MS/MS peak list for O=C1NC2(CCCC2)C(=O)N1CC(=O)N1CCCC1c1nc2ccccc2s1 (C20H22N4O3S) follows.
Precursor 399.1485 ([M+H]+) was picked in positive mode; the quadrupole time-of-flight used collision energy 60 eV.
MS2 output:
TALL (above 30% of base peak): 173.030 [C10H7NS+]	188.054 [C11H10NS+]. MEDIUM (5-30%): 70.066 [C4H8N+]	96.081 [C6H10N+]	136.022 [C7H6NS+]	139.087 [C7H11N2O+]	155.074	186.038 [C11H8NS+].
Ion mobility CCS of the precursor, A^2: 191.8
